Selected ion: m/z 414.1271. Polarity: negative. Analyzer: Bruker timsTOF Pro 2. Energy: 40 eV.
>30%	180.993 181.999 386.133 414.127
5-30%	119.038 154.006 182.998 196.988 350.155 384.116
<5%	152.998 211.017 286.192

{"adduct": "[M-H]-", "formula": "C18H26ClN3O4S", "precursor_ion": "C18H25ClN3O4S-", "smiles": "CCCCN1CCCCC1CNS(=O)(=O)c1cc2c(cc1Cl)NC(=O)CO2"}
